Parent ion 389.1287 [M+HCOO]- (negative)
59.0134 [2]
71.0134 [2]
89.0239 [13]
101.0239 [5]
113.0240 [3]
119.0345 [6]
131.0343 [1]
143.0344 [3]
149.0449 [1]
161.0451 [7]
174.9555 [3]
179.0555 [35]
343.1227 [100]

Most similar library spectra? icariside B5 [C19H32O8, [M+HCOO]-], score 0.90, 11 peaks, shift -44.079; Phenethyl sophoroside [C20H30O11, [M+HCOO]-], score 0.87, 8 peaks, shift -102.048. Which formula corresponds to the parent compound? C12H24O11. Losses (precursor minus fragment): CH2O2 (formic acid from the adduct) to 343.1227. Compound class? Fatty acyl glycosides. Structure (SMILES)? OC1C(O)C(CO)OC(OC(C(O)CO)C(O)C(O)CO)C1O. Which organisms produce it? Helianthus annuus. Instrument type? Orbitrap ID-X. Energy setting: NCE 20.
